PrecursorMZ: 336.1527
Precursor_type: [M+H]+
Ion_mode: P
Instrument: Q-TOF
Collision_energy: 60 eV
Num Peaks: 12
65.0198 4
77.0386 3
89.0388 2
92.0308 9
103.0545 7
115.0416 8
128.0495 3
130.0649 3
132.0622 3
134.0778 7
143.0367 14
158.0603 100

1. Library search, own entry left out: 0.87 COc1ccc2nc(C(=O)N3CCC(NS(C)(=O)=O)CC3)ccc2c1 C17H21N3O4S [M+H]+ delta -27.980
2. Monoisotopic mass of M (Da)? 335.1445
3. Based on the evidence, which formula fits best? C17H19F2N3O2
4. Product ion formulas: 158.0603 C10H8NO+, 143.0367 C9H5NO+, 92.0308 C3H4F2N+
5. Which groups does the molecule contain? amide; methoxy; tertiary amine; benzene ring; pyridine; pyrrolidine
6. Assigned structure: c1cc2nc(C(=O)NC3CCN(CC(F)F)C3)ccc2cc1OC
